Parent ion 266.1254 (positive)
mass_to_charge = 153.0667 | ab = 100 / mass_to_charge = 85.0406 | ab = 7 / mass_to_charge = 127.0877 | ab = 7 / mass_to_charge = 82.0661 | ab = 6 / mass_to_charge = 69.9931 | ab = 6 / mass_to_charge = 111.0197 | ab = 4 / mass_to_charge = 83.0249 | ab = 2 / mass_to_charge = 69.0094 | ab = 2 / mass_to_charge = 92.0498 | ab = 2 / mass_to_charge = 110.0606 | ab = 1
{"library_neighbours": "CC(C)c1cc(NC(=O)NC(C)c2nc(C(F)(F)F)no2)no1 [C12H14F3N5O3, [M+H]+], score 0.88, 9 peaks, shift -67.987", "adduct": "[M+H]+", "neutral_mass": "265.1175", "formula": "C11H15N5O3", "fragments": "153.0667 C7H9N2O2+, 127.0877 C6H11N2O+, 111.0197 C4H3N2O2+, 85.0406 C3H5N2O+, 82.0661 C5H8N+", "smiles": "N(C(=O)NCc1nc(C)no1)c1cc(C(C)C)on1", "instrument": "Bruker timsTOF Pro 2", "collision_energy": "40 eV", "ccs": "161.9"}
